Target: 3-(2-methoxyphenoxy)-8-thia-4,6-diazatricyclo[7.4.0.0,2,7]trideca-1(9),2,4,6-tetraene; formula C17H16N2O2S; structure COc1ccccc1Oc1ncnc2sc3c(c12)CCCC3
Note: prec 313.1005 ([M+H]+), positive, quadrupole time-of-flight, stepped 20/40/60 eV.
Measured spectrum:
strong (>30%): 180.0487 313.1012 [C17H17N2O2S+]
medium (5-30%): 77.0388 [C6H5+] 91.0545 [C7H7+] 118.0656 203.0278 [C10H7N2OS+]
weak (<5%): 281.0673
CCS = 172.6
